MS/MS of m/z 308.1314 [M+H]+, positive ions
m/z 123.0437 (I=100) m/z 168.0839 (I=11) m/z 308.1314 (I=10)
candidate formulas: C16H21NO3S (-0.3 ppm), C14H23F2NS2 (+0.4 ppm), C10H20F3NO6 (-0.5 ppm); 16 CHNOPSFCl formulas within 5 ppm
formula: C16H21NO3S
smiles: Cc1cc(C(=O)NCCC(CCO)c2cccs2)c(C)o1
instrument: Orbitrap ID-X
collision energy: NCE 20%
